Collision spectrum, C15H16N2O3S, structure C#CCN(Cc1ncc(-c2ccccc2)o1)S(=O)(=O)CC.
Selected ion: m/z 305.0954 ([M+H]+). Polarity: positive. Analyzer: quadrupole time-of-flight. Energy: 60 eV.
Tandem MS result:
w, <5%:
102.047
m, 5-30%:
105.034
s, >30%:
77.039, 103.055
